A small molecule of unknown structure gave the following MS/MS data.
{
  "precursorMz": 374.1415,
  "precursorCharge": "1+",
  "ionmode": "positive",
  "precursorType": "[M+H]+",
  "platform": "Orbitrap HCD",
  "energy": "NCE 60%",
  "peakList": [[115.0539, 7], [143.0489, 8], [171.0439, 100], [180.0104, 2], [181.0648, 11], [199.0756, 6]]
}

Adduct [M+H]+ -> M = 374.1415 - 1.0073 = 373.1342 Da
Mass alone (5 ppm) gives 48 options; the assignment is C20H23NO4S, error -1.5 ppm, RDBE 10.
Observed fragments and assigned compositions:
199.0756 C13H11O2+, loss of C7H13NO2S
181.0648 C13H9O+, loss of C7H15NO3S
171.0439 C11H7O2+, loss of C9H17NO2S
143.0489 C10H7O+, loss of C10H17NO3S
115.0539 C9H7+, loss of C11H17NO4S
Fragmentation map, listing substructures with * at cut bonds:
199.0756 *C(=O)c1c(OCC)ccc2ccccc12
171.0439 *Oc1ccc2ccccc2c1C(*)=O
143.0489 *Oc1ccc2ccccc2c1*
Taken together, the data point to CCOc1ccc2ccccc2c1C(=O)N1CCC(SCC(=O)OC)C1 (C20H23NO4S).
Stereochemistry: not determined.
